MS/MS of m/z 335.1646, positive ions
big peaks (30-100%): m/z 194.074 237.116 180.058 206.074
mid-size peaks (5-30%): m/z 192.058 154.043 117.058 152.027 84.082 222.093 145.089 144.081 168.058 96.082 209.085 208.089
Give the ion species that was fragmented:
[M+H]+
Determine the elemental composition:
C17H23ClN4O
Translate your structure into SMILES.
CCc1nnc(CN2CCCN(c3cccc(Cl)c3C)CC2)o1
Instrument:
Bruker timsTOF Pro 2
Energy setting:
40 eV
